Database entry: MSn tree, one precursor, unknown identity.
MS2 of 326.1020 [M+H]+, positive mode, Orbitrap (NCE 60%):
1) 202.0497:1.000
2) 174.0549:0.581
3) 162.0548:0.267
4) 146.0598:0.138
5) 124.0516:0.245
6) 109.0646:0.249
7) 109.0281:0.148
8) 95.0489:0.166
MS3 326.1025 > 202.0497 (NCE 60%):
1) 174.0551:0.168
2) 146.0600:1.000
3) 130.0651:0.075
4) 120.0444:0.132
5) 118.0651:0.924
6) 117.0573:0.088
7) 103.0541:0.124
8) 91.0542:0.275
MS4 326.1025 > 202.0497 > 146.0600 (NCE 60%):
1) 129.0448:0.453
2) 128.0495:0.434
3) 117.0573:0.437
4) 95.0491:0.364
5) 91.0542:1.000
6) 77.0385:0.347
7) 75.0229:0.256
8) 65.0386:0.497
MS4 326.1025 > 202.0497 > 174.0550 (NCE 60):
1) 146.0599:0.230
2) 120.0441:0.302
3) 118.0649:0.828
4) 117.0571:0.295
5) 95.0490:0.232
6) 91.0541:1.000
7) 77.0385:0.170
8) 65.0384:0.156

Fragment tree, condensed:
C18H16NO5+ -(C7H8O2)-> C11H8NO3+ -(C2O2)-> C9H8NO+
C18H16NO5+ -(C7H8O2)-> C11H8NO3+ -(CO)-> C10H8NO2+
Candidate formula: C18H15NO5
Give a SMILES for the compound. c1(=O)cc(NC(=O)COc2ccc(OC)cc2)c2ccccc2o1
Which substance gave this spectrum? 2-(4-methoxyphenoxy)-N-(2-oxo-2H-chromen-4-yl)acetamide
